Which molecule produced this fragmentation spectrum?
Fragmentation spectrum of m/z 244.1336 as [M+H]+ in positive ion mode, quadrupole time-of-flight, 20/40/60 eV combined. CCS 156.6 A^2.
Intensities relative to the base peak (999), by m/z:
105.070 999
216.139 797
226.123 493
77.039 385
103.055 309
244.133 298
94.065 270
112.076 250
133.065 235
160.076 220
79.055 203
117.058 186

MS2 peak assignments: 226.123 C15H16NO+; 216.139 C14H18NO+; 105.070 C8H9+; 103.055 C8H7+; 77.039 C6H5+. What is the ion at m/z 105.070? C8H9+. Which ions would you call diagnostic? 77.039 = phenyl. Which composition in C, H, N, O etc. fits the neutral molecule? C15H17NO2. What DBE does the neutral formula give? 8. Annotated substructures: amide; alcohol; benzene ring; pyrrolidine. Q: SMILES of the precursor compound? O=C(C1Cc2ccccc21)N1CC(O)C2(CC2)C1. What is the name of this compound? 5-{bicyclo[4.2.0]octa-1,3,5-triene-7-carbonyl}-5-azaspiro[2.4]heptan-7-ol.
